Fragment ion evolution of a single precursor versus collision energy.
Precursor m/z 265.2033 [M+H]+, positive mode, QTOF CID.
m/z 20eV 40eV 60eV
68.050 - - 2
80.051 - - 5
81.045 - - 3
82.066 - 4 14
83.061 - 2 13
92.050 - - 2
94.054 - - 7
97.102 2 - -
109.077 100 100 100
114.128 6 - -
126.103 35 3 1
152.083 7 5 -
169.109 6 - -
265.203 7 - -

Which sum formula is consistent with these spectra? C14H24N4O. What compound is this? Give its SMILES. Cn1cc(CCNC(=O)NC2CCCCCC2)cn1.
